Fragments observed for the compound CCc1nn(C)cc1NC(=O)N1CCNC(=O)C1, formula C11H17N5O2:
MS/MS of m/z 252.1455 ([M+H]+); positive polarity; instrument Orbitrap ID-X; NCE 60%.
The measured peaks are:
(42.0337 11); (44.0493 48); (55.0289 11); (56.0493 35); (69.0445 38); (73.0758 10); (81.0445 22); (82.0649 8); (83.0601 12); (96.0554 11); (97.0395 9); (99.0551 22); (109.0759 14); (124.0504 69); (137.0583 11); (152.0818 100)
